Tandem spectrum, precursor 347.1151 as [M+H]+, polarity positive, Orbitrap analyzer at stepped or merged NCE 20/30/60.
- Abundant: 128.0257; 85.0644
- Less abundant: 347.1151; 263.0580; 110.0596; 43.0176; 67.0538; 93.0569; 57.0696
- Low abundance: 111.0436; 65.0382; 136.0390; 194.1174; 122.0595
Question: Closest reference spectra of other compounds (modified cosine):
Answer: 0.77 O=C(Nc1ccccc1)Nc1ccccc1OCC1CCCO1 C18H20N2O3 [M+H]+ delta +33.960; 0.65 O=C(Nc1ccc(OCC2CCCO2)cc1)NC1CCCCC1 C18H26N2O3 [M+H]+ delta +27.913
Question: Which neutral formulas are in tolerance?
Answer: C14H17F3N4OS (+0.9 ppm), C18H19ClN2O3 (-1.7 ppm), C13H22ClF3N2OS (-4.4 ppm); 45 CHNOPSFCl formulas within 5 ppm
Question: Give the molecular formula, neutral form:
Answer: C18H19ClN2O3
Question: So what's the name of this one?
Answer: N-(4-chlorophenyl)-N'-[3-(tetrahydro-2-furanylmethoxy)phenyl]urea
Question: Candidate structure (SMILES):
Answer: C1CCOC1COc1cccc(NC(=O)Nc2ccc(Cl)cc2)c1
